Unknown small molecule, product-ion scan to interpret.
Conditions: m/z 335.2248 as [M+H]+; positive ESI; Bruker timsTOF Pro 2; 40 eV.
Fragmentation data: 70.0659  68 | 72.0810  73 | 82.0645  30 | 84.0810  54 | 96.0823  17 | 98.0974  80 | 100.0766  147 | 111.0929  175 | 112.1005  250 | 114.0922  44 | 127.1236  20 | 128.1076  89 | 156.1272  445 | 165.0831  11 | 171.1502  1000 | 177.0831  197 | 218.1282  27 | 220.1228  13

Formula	C18H27FN4O
Smiles	CCn1c(CN2CCN(CC(C)O)C(C)C2)nc2cc(F)ccc21
